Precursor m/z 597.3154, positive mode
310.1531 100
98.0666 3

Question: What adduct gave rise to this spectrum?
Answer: [2M+Na]+
Question: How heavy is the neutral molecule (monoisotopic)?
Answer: 287.1634
Question: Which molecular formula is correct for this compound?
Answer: C16H21N3O2
Question: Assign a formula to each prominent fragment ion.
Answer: 310.1531 C16H21N3NaO2+
Question: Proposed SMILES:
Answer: COC1CC(c2ncc[nH]2)N(CCOc2ccccc2)C1
Question: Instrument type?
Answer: Bruker timsTOF Pro 2
Question: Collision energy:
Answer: 40 eV
Question: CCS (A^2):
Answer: 229.0
